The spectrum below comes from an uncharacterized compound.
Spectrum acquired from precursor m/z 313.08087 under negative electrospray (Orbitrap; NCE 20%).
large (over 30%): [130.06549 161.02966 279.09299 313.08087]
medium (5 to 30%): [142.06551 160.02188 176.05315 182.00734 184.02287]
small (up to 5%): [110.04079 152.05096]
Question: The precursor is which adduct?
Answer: [M-H]-
Question: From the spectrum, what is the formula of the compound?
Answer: C17H15FN2OS
Question: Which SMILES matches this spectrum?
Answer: Cc1[nH]c2ccccc2c1SCC(=O)Nc1ccc(F)cc1
